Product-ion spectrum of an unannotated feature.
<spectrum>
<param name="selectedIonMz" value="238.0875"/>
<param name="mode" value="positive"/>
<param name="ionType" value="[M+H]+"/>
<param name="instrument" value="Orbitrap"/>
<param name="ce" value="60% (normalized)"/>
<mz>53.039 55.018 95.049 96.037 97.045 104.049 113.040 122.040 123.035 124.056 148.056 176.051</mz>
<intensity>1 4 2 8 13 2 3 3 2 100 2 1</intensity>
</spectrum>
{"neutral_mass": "237.0801", "formula": "C12H12FNO3", "rdbe": "7", "smiles": "O=C(O)C1CCC(=O)N(c2cccc(F)c2)C1"}
